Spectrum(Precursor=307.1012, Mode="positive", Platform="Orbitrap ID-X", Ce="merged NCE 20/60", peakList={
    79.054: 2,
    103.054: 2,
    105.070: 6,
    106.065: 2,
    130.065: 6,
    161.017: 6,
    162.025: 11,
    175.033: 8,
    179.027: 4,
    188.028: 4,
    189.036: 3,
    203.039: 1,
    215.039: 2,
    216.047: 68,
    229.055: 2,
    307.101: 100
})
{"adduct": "[M+H]+", "candidate_formulas": "C17H14N4S (0.0 ppm), C11H21F3O2S2 (+1.4 ppm), C15H16FN2O2P (+1.9 ppm), C12H18O9 (-3.8 ppm), C6H17ClF2N8S (-4.7 ppm); 25 CHNOPSFCl formulas within 5 ppm", "formula": "C17H14N4S", "fragments": "216.047 C10H8N4S+, 105.070 C8H9+", "name": "EiM08-30574", "smiles": "c1ccc(CCc2nc3nccc(-c4ccsc4)n3n2)cc1"}
